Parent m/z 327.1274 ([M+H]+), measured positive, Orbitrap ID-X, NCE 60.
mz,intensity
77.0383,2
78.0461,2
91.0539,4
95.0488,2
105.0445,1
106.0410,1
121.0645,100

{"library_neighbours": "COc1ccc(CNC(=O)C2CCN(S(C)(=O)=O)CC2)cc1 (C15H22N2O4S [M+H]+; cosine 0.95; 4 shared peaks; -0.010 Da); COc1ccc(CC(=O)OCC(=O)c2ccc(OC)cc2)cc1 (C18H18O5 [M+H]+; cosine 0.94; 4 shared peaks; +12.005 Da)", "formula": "C17H18N4OS", "diagnostic_ions": "121.0645 = methoxybenzyl; 91.0539 = benzyl/tropylium; 77.0383 = phenyl", "smiles": "COc1ccc(CSc2ccc(-n3nc(C)cc3C)nn2)cc1"}
